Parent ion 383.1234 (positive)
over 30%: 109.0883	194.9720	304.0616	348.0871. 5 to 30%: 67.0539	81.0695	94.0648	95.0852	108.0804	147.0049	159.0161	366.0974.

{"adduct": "[M+NH4]+", "formula": "C15H18F3NO4S", "fragments": "348.0871 C15H17F3NO3S+; 304.0616 C13H13F3NO2S+; 109.0883 C7H11N+", "smiles": "CC(CC(=O)O)C1CCCN(S(=O)(=O)c2ccc(F)c(F)c2F)C1", "instrument": "Orbitrap ID-X", "collision_energy": "stepped or merged NCE 15/20/60"}
